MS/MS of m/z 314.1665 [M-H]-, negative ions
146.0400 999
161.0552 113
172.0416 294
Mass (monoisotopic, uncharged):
315.1747
Give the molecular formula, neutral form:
C18H22FN3O
SMILES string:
CN(C(=O)CNc1ccnc2cc(F)ccc12)C1CCCCC1
Which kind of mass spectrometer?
Bruker timsTOF Pro 2
CE:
60 eV
Collision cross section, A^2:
174.2
